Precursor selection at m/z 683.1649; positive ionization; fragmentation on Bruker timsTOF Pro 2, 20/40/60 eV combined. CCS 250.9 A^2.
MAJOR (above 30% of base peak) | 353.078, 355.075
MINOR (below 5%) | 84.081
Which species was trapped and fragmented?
[2M+Na]+
Enter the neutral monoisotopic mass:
330.0884
Molecular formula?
C16H15ClN4O2
PRECURSOR_FORMULA:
C32H30Cl2N8NaO4+
Which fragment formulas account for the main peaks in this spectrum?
84.081 C5H10N+
Indicative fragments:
84.081 = tetrahydropyridinium (piperidine type)
Groups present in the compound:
amide; benzene ring; indole; piperidine; aryl chloride
Can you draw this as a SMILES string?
O=C(c1cc2cc(Cl)ccc2[nH]1)N1CCCCC1c1ncon1
